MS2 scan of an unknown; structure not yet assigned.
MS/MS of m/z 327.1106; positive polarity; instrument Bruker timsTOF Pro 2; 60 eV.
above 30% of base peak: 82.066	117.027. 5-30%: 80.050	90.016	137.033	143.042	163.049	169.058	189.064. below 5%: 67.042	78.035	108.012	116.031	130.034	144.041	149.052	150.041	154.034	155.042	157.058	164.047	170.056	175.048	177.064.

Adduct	[M+H]+
Formula	C11H17F3N4O2S
Smiles	CN(C)S(=O)(=O)N1CCC(c2nc(C(F)(F)F)c[nH]2)CC1
